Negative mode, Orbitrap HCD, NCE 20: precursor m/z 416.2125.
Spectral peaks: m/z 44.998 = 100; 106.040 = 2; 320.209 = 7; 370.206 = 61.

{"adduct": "[M+HCOO]-", "formula": "C17H27F2N5O2", "fragments": "370.206 C17H26F2N5O2-; 320.209 C16H26N5O2-", "smiles": "O=C(NCc1nccn1C(F)F)NCC1(N2CCOCC2)CCCCC1", "name": "3-{[1-(difluoromethyl)-1H-imidazol-2-yl]methyl}-1-{[1-(morpholin-4-yl)cyclohexyl]methyl}urea"}
